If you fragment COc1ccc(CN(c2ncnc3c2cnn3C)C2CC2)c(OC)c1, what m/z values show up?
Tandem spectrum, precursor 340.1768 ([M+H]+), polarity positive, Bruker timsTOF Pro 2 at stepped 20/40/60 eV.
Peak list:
77.0399 43
91.0554 112
121.0655 345
151.0765 999
202.1098 40
340.1780 24
